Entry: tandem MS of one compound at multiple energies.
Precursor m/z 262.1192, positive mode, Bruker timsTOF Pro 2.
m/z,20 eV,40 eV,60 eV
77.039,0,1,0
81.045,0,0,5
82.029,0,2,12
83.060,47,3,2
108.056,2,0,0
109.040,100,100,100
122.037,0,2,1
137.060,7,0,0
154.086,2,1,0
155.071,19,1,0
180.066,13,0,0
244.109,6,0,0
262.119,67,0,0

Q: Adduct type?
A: [M+H]+
Q: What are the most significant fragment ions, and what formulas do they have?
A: 180.066 C9H10NO3+; 109.040 C5H5N2O+; 83.060 C4H7N2+
Q: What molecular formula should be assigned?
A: C13H15N3O3
Q: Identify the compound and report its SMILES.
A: COc1cc(NC(=O)c2cnn(C)c2)cc(OC)c1
